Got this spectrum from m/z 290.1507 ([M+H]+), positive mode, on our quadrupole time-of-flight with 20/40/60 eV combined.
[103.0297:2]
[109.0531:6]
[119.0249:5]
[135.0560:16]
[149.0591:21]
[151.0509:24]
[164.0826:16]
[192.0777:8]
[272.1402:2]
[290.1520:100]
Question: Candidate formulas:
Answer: C15H19N3O3 (+2.7 ppm), C13H21F2N3S (+3.5 ppm), C13H16FN7 (-5.9 ppm); 20 CHNOPSFCl formulas within 10 ppm
Question: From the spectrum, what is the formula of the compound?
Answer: C15H19N3O3
Question: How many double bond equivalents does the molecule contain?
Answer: 8
Question: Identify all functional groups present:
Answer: alcohol; methoxy; pyridine
Question: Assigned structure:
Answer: COc1cc(-c2noc(CC3(O)CCCCC3)n2)ccn1
Question: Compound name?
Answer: 1-{[3-(2-methoxypyridin-4-yl)-1,2,4-oxadiazol-5-yl]methyl}cyclohexan-1-ol
